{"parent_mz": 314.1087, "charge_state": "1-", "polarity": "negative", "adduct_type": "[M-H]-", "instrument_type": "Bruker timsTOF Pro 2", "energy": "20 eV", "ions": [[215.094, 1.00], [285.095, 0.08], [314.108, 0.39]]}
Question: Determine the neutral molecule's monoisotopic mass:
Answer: 315.1154
Question: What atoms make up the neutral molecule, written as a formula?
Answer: C15H17N5OS
Question: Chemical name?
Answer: 3-cyclopropyl-N-[1-(pyridine-2-carbonyl)pyrrolidin-3-yl]-1,2,4-thiadiazol-5-amine
Question: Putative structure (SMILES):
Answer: O=C(c1ccccn1)N1CCC(Nc2nc(C3CC3)ns2)C1
